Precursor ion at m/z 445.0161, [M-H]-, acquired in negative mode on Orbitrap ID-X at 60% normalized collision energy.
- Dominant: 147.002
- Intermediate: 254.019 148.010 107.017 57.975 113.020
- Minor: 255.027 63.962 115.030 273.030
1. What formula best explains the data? C17H16F2N2O4S3
2. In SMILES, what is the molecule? CCCS(=O)(=O)c1nc2ccc(NS(=O)(=O)Cc3cc(F)cc(F)c3)cc2s1
3. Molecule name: 1-(3,5-DIFLUOROPHENYL)-N-[2-(PROPANE-1-SULFONYL)-1,3-BENZOTHIAZOL-6-YL]METHANESULFONAMIDE
